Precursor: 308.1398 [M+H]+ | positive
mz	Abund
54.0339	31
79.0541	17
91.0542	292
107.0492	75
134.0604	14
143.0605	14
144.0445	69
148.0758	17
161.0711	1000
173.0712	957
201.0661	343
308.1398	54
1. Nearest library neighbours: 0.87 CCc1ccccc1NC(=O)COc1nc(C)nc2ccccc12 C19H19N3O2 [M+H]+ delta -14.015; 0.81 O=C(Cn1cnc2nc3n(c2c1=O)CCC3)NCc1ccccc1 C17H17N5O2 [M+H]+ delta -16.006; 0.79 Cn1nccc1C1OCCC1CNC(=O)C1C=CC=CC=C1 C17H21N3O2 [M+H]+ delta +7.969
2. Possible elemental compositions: C10H19ClFN7O (+0.5 ppm), C18H17N3O2 (+1.5 ppm), C12H23Cl2N5 (-1.7 ppm), C17H22ClNO2 (-4.5 ppm); 18 CHNOPSFCl formulas within 5 ppm
3. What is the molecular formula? C18H17N3O2
4. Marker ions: 91.0542 = benzyl/tropylium
5. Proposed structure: Cc1nc(OCC(=O)NCc2ccccc2)c2ccccc2n1
6. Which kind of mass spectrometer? Orbitrap ID-X
7. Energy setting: NCE 45
